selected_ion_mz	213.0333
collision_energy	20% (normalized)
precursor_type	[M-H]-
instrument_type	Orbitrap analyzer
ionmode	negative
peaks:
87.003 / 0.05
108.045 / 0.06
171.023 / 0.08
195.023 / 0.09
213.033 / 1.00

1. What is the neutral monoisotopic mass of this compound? 214.0412
2. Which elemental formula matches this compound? C8H10N2O3S
3. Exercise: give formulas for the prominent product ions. 195.023 C8H7N2O2S-; 171.023 C6H7N2O2S-
4. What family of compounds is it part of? Benzenoids > Benzene and substituted derivatives > Benzenesulfonamides
5. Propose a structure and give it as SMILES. CC(=O)NS(=O)(=O)c1ccc(N)cc1
6. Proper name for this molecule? sulfacetamide
